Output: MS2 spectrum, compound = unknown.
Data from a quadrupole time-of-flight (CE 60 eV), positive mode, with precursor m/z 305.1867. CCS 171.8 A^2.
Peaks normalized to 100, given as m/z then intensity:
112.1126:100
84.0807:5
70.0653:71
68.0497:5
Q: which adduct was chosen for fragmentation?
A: [M+H]+
Q: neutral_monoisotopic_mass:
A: 304.1787
Q: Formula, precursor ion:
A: C17H25N2O3+
Q: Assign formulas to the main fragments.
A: 112.1126 C7H14N+, 84.0807 C5H10N+, 70.0653 C4H8N+
Q: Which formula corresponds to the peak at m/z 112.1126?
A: C7H14N+
Q: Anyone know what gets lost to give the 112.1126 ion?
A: C10H11NO3
Q: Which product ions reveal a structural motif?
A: 70.0653 = pyrrolinium (proline/pyrrolidine immonium)
Q: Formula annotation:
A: C17H24N2O3
Q: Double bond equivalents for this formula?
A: 7
Q: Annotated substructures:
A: carboxylic acid; amide; tertiary amine; benzene ring; pyrrolidine
Q: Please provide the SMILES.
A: C1CCN(CCC)C1C(=O)NCCc1ccc(C(=O)O)cc1
Q: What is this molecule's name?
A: 4-{2-[(1-propylpyrrolidin-2-yl)formamido]ethyl}benzoic acid
